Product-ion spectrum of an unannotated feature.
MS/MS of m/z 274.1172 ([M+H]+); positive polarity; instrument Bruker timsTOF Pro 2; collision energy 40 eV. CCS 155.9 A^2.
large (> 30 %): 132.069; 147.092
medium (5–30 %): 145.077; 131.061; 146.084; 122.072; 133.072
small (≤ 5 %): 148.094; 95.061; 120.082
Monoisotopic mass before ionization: 273.1089. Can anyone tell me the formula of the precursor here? C12H15F3N3O+. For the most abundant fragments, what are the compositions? 132.069 C8H8N2+. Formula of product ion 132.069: C8H8N2+. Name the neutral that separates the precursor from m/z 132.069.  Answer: C4H7F3NO. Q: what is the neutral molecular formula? C12H14F3N3O. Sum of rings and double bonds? 6. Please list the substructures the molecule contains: amide, pyrimidine, trifluoromethyl. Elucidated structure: Cc1ccnc(C(NC(=O)CC(F)(F)F)C2CC2)n1.
